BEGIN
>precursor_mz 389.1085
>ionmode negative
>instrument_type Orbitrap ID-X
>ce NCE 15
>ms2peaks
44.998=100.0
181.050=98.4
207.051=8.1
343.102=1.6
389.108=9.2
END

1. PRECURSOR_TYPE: [M+HCOO]-
2. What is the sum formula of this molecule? C15H20O9
3. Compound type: Phenylpropanoids and polyketides > Tannins
4. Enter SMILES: COC(=O)c1ccc(OC2OC(CO)C(O)C(O)C2O)c(OC)c1
5. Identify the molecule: Methyl vanillate glucoside
